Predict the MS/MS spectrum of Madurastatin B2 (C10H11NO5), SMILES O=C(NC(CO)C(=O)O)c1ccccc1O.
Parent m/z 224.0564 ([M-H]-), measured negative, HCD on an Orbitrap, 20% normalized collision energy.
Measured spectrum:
162.0558=100 "C9H8NO2-"
194.0453=66 "C9H8NO4-"
224.0556=47 "C10H10NO5-"
137.0244=43
150.0559=33 "C8H8NO2-"
180.0663=13 "C9H10NO3-"
176.0350=9 "C9H6NO3-"
206.0452=3 "C10H8NO4-"
93.0348=3 "C6H5O-"
